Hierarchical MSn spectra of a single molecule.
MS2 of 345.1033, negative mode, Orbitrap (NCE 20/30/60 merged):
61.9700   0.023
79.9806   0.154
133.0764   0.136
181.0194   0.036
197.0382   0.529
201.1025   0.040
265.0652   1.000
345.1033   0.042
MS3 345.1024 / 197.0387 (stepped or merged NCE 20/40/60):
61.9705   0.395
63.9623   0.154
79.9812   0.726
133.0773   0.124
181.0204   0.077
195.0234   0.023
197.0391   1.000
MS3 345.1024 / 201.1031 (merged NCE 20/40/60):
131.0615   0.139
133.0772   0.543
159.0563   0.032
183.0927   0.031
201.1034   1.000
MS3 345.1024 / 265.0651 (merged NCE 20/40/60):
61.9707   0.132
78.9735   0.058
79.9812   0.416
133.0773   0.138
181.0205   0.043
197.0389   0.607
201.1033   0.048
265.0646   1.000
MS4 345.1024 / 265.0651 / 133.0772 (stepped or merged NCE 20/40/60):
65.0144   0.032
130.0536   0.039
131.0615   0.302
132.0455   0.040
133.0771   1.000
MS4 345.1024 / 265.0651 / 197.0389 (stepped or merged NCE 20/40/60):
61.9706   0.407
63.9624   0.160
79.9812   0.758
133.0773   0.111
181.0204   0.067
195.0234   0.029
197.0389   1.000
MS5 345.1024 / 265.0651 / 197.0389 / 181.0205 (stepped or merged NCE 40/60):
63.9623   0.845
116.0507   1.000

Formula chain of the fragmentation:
C16H17N4O3S-, minus C8H8N2O gives C8H9N2O2S-
C16H17N4O3S-, minus C4H4N2 gives C12H13N2O3S-, minus C4H4O gives C8H9N2O2S-, minus H2N gives C8H7NO2S-
Question: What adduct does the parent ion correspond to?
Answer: [M-H]-
Question: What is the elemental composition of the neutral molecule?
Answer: C16H18N4O3S
Question: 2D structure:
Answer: O=C(C1CC1)N1CCc2ccc(S(=O)(=O)NCc3ccn[nH]3)cc21
